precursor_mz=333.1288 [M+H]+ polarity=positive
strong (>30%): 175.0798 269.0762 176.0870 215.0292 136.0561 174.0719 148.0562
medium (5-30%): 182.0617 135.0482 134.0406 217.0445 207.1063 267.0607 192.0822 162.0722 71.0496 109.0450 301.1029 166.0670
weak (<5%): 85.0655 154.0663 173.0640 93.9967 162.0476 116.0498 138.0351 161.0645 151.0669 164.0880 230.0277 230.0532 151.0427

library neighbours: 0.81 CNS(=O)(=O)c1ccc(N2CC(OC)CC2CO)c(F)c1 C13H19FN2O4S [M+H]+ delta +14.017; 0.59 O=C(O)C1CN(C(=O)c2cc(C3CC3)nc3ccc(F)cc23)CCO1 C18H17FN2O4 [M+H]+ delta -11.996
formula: C14H21FN2O4S
fragments: 269.0762 C12H14FN2O2S+; 267.0607 C12H12FN2O2S+; 217.0445 C8H10FN2O2S+; 215.0292 C8H8FN2O2S+; 176.0870 C11H11FN+; 174.0719 C11H9FN+; 148.0562 C9H7FN+; 136.0561 C8H7FN+
diagnostic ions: 109.0450 = fluorobenzyl
groups: methoxy; aniline nitrogen; sulfonamide; benzene ring; pyrrolidine; aryl fluoride
smiles: CNS(=O)(=O)c1ccc(N2CC(OC)CC2COC)c(F)c1
name: 3-fluoro-4-[(2S,4S)-4-methoxy-2-(methoxymethyl)pyrrolidin-1-yl]-N-methylbenzene-1-sulfonamide
instrument: Bruker timsTOF Pro 2
collision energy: 40 eV
ccs: 174.8
